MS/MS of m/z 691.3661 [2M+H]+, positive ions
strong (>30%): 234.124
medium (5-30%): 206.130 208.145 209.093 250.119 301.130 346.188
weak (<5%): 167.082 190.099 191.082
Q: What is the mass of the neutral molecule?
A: 345.1801
Q: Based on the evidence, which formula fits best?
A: C17H23N5O3
Q: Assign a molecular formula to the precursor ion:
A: C34H47N10O6+
Q: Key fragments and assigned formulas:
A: 346.188 C17H24N5O3+; 301.130 C15H17N4O3+; 250.119 C12H16N3O3+; 234.124 C12H16N3O2+; 209.093 C10H13N2O3+
Q: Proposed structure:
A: CCN1C(=O)CC(C(=O)Nc2c(C)noc2C)C1c1cnn(C)c1C
Q: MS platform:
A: Bruker timsTOF Pro 2
Q: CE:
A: 40 eV
Q: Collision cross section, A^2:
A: 255.0
